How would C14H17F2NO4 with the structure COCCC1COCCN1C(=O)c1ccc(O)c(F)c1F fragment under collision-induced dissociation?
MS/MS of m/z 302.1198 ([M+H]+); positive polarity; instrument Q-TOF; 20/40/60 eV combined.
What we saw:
157.010, 100
270.094, 66
101.020, 23
86.060, 16
129.015, 9
302.120, 5
146.118, 5
242.063, 4
Ion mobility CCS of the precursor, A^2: 159.9
